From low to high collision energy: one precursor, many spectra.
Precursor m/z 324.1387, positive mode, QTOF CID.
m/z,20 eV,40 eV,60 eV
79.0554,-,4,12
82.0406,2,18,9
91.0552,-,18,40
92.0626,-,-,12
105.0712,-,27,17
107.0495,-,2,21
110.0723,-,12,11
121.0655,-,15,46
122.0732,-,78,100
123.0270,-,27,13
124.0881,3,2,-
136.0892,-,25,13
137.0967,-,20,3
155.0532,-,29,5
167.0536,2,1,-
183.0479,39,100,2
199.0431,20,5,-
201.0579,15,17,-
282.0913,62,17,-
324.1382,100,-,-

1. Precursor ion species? [M+H]+
2. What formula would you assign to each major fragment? 282.0913 C12H16N3O3S+, 201.0579 C9H13O3S+, 199.0431 C9H11O3S+, 183.0479 C9H11O2S+, 155.0532 C8H11OS+, 137.0967 C9H13O+, 123.0270 C7H7S+, 121.0655 C8H9O+
3. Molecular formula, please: C15H21N3O3S
4. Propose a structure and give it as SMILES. COc1ccc(S(=O)(=O)Nc2cnn(C(C)C)c2)c(C)c1C
